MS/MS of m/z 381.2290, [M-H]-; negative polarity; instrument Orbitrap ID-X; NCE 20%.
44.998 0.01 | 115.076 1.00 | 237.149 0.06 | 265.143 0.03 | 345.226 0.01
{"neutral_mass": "382.2355", "formula": "C21H34O6", "fragments": "237.149 C14H21O3-, 115.076 C6H11O2-", "class": "Organoheterocyclic compounds / Naphthofurans", "smiles": "CCCCCC(=O)OC1C=C2COC(O)C2(O)C2(C)C(O)CCC(C)(C)C12"}
